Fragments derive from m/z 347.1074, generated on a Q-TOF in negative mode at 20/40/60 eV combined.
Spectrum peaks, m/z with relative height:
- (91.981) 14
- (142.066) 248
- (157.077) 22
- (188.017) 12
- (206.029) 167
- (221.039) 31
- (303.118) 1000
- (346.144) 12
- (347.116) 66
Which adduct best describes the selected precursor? [M-H]-
State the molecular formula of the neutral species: C17H20N2O4S
Report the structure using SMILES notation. CCC1C(C(=O)O)CCN1S(=O)(=O)c1c(C)ccc2ncccc12
